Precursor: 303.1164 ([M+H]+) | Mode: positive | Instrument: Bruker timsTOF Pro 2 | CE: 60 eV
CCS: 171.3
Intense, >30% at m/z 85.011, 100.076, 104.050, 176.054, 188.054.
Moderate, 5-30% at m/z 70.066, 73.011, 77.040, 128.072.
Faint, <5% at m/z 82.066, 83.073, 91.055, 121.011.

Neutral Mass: 302.1089
Candidate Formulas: C16H18N2O2S (+0.7 ppm), C13H16F6O (-4.7 ppm), C9H18F3N4O2P (-9.3 ppm); 49 CHNOPSFCl formulas within 10 ppm
Formula: C16H18N2O2S
Precursor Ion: C16H19N2O2S+
Fragments: 188.054 C11H10NS+; 176.054 C10H10NS+; 100.076 C5H10NO+
Diagnostic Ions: 77.040 = phenyl; 70.066 = pyrrolinium (proline/pyrrolidine immonium)
Smiles: Cc1nc(-c2ccccc2)sc1CN1CCCC1C(=O)O
